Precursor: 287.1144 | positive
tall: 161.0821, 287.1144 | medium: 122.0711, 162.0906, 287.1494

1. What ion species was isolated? [M+H-H2O]+
2. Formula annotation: C14H16N4O4
3. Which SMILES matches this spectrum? Cc1cc(=O)c(OCC(=O)NCCNc2ncccn2)co1
4. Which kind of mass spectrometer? Orbitrap ID-X
5. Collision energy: 20% (normalized)
